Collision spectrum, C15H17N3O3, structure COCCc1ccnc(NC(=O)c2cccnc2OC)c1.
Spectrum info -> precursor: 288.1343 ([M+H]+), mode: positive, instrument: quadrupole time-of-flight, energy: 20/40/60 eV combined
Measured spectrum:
77.040 5 C6H5+
78.035 29 C5H4N+
80.050 9 C5H6N+
104.050 6 C7H6N+
106.029 5 C6H4NO+
108.045 7 C6H6NO+
136.040 100 C7H6NO2+
136.077 3 C8H10NO+
256.109 2 C14H14N3O2+
270.125 21 C15H16N3O2+
288.135 93 C15H18N3O3+
